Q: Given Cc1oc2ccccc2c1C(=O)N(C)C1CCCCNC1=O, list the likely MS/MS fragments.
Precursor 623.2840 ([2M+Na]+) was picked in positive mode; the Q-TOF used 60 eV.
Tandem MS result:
strong (>30%): 159.0450 [C10H7O2+] 323.1376 [C17H20N2NaO3+]
medium (5-30%): 184.1364 187.0883 [C11H11N2O+]
